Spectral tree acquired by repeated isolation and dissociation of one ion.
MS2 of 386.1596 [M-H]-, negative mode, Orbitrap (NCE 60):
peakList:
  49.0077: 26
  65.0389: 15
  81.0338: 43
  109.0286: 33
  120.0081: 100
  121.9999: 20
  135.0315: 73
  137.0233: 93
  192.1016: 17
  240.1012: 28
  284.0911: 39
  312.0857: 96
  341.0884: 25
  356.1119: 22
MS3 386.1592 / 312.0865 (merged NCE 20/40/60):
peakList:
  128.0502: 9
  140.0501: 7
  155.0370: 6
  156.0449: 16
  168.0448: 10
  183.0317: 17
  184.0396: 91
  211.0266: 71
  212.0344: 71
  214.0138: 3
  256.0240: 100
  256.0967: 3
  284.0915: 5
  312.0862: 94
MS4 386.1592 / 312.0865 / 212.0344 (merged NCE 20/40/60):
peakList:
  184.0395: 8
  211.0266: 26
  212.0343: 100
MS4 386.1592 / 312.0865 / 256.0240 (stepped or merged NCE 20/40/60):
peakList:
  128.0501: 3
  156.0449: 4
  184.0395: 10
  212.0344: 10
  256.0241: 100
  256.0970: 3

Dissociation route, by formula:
C21H24NO6-, minus C4H10O gives C17H14NO5-, minus C4H8 gives C13H6NO5-
Formula: C21H25NO6. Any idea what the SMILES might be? c1cc(C(=O)OCC(C)C)ccc1NC(=O)c1cc(OC)c(OC)c(OC)c1.
